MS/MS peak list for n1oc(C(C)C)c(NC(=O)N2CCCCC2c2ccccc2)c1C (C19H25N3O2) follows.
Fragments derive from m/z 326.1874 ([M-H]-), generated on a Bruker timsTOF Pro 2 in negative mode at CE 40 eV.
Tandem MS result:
peak_list = [(126.0565,999),(123.0563,834,"C6H7N2O-"),(138.0793,808,"C7H10N2O-"),(77.0402,618,"C6H5-"),(98.0617,483,"C5H8NO-"),(96.0330,283,"C4H4N2O-"),(125.0476,238),(165.0665,195,"C8H9N2O2-"),(82.0659,157,"C5H8N-"),(166.0766,156,"C8H10N2O2-"),(124.0296,145,"C5H4N2O2-"),(158.0974,140,"C11H12N-")]
